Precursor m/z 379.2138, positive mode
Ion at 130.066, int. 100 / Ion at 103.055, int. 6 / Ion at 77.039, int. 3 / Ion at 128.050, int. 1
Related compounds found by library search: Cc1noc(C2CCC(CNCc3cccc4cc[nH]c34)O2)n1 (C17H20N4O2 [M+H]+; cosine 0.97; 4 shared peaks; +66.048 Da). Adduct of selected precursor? [M+H]+. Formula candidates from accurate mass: C10H29F2N8O3P (-0.8 ppm), C22H26N4O2 (+2.5 ppm), C18H34O6S (-2.9 ppm), C18H31FO7 (+3.0 ppm); 50 CHNOPSFCl formulas within 10 ppm. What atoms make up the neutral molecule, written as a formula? C22H26N4O2. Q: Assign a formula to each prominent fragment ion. 130.066 C9H8N+. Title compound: 3-(2-{ethyl[(1H-indol-5-yl)methyl]amino}acetamido)-N,N-dimethylbenzamide. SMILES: CCN(CC(=O)Nc1cccc(C(=O)N(C)C)c1)Cc1ccc2[nH]ccc2c1. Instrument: Bruker timsTOF Pro 2. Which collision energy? 60 eV. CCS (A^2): 188.7.
